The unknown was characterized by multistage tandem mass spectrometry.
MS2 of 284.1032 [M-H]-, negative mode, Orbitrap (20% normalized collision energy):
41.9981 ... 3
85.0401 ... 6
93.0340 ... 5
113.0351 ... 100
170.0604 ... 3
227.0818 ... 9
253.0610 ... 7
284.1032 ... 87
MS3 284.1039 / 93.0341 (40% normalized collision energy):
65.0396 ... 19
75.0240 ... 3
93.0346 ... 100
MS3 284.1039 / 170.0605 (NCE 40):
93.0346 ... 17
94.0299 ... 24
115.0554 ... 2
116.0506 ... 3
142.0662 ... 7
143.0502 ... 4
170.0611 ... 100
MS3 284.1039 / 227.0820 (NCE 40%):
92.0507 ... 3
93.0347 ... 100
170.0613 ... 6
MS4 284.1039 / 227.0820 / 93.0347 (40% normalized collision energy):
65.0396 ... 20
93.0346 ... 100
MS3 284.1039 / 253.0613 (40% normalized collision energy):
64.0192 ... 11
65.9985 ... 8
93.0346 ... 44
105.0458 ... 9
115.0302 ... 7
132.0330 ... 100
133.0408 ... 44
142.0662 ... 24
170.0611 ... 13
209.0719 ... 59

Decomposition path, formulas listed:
C15H14N3O3-, minus C9H9N3O2 gives C6H5O-
C15H14N3O3-, minus C4H6N2O2 gives C11H8NO-
C15H14N3O3-, minus C2H3NO gives C13H11N2O2-, minus C7H6N2O gives C6H5O-
C15H14N3O3-, minus CH5N gives C14H9N2O3-
Identify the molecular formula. C15H15N3O3
Which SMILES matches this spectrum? N(C)C(=O)CNC(=O)c1ccnc(Oc2ccccc2)c1
